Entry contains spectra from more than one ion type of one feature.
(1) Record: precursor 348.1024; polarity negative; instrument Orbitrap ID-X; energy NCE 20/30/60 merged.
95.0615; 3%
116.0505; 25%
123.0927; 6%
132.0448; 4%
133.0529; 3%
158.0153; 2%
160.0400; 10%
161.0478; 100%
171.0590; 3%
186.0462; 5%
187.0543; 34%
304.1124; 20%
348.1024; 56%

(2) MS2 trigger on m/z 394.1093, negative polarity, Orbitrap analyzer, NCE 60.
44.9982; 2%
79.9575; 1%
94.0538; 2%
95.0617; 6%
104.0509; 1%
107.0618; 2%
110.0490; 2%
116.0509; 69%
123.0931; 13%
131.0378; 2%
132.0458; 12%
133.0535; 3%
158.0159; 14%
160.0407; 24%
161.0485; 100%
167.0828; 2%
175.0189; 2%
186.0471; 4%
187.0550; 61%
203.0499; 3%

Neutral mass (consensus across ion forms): 349.1097 from 348.1024 as [M-H]-; 349.1111 from 394.1093 as [M+HCOO]-
FORMULA: C16H19N3O4S
FRAGMENTS: from the [M+HCOO]- precursor, 187.0550 C7H11N2O2S-, 161.0485 C9H7NO2-, 160.0407 C9H6NO2-, 158.0159 C5H6N2O2S-, 116.0509 C8H6N-
SMILES: CCn1nc(C)c(S(=O)(=O)N2CCc3cc(C(=O)O)ccc32)c1C
